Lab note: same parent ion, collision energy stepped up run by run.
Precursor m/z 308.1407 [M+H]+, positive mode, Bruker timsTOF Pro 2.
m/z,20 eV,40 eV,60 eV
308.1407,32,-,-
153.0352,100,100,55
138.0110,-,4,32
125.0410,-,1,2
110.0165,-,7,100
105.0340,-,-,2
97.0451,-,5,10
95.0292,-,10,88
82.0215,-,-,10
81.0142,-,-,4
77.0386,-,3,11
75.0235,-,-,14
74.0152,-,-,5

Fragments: 153.0352 C8H6FO2+, 97.0451 C6H6F+, 95.0292 C6H4F+, 82.0215 C5H3F+, 77.0386 C6H5+, 75.0235 C6H3+
Formula: C15H18FN3O3
Smiles: COc1ccc(F)cc1C(=O)N1CCC2C(C1)NC(=O)N2C
